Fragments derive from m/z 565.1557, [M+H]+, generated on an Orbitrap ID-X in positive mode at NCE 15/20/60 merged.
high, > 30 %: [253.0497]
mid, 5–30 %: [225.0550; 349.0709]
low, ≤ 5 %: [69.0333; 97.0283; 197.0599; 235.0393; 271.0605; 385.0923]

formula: C26H28O14
np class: Polyketides / Polycyclic aromatic polyketides
smiles: O=C1c2ccccc2C(=O)c2c1cc(OC1OC(COC3OCC(O)C(O)C3O)C(O)C(O)C1O)c(CO)c2O
name: Lucidin-3-O-primveroside
